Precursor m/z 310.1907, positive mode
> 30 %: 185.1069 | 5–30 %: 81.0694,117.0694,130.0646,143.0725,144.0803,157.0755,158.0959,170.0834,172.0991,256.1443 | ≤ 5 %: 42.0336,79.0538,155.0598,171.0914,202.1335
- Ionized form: [M+H]+
- Possible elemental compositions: C14H23F4N3 (+2.0 ppm), C19H23N3O (-2.2 ppm), C11H25ClFN7 (-3.2 ppm); 7 CHNOPSFCl formulas within 5 ppm
- Predicted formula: C19H23N3O
- Assign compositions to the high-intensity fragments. 256.1443 C15H18N3O+, 185.1069 C12H13N2+, 172.0991 C11H12N2+, 158.0959 C11H12N+, 157.0755 C10H9N2+, 144.0803 C10H10N+, 143.0725 C10H9N+, 81.0694 C6H9+
- Identify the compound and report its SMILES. Cn1nccc1-c1ccc(CCNC(=O)C2CC=CCC2)cc1
- Instrument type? Orbitrap ID-X
- CE: NCE 60%
